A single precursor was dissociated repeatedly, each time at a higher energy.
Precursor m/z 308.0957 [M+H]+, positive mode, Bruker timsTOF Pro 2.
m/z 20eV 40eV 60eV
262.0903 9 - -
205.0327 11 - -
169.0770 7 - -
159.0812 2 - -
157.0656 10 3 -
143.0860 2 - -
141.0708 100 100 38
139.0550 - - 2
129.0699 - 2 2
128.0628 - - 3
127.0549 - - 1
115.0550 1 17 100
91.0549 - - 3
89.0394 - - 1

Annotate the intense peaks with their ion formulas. 205.0327 C11H9O2S+, 141.0708 C11H9+. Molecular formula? C15H17NO4S. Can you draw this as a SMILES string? Cc1ccc2ccccc2c1S(=O)(=O)N(C)C(C)C(=O)O. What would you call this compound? 2-(N-methyl-2-methylnaphthalene-1-sulfonamido)propanoic acid.
